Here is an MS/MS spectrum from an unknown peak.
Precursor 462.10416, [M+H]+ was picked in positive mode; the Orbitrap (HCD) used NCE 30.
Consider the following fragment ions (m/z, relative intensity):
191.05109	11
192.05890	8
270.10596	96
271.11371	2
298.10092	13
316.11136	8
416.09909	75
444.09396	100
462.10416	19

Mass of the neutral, [M+H]+ basis: 462.10416 - 1.0073 = 461.0969 Da
Of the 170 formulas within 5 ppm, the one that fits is C22H21ClFN3O3S (-1.6 ppm, RDBE 13).
Interpreting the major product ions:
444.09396 C22H20ClFN3O2S+, loss of water (H2O)
416.09909 C21H20ClFN3OS+, loss of formic acid (or H2O + CO) (CH2O2)
316.11136 C16H18N3O2S+, loss of C6H4ClFO
298.10092 C16H16N3OS+, loss of C6H6ClFO2
270.10596 C15H16N3S+, loss of C7H6ClFO3
Observed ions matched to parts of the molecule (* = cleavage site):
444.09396 *C(=O)C1(Cc2cccc(Nc3nccs3)n2)CCC(Oc2cccc(Cl)c2F)CC1
416.09909 *C1(Cc2cccc(Nc3nccs3)n2)CCC(Oc2cccc(Cl)c2F)CC1
316.11136 *C1CCC(Cc2cccc(Nc3nccs3)n2)(C(=O)O)CC1
298.10092 *C(=O)C1(Cc2cccc(Nc3nccs3)n2)CCC(*)CC1
Molecule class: Phenol ethers
ID: O=C(O)C1(Cc2cccc(Nc3nccs3)n2)CCC(Oc2cccc(Cl)c2F)CC1  FORMULA: C22H21ClFN3O3S
